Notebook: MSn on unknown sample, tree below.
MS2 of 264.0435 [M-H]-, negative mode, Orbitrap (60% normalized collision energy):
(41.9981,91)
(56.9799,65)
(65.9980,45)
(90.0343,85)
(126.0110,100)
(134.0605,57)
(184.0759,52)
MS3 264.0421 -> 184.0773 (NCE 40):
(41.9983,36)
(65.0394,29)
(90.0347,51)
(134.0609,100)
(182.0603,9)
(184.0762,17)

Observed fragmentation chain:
C13H11ClNO3- -(CHClO2)-> C12H10NO-
{"formula": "C13H12ClNO3", "smiles": "O=C(O)c1ccc(NC(=O)C2CC=CC2)cc1Cl"}
